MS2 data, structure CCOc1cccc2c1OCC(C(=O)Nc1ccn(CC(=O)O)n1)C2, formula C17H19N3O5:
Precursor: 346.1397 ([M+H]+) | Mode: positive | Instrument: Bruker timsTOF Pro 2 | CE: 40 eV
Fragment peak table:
MODERATE (5-30%): 91.055 [C7H7+], 105.072 [C8H9+], 108.056 [C5H6N3+], 123.045 [C7H7O2+], 123.052, 135.047 [C8H7O2+], 135.080 [C9H11O+], 151.076 [C9H11O2+], 162.068 [C8H8N3O+], 177.054 [C10H9O3+]
INTENSE (>30%): 96.057 [C4H6N3+], 103.055 [C8H7+], 121.065 [C8H9O+], 122.036 [C5H4N3O+], 131.051 [C9H7O+], 142.062 [C5H8N3O2+], 149.061 [C9H9O2+], 154.062 [C6H8N3O2+], 177.092 [C11H13O2+], 178.062 [C8H8N3O2+]
Collision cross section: 185.3
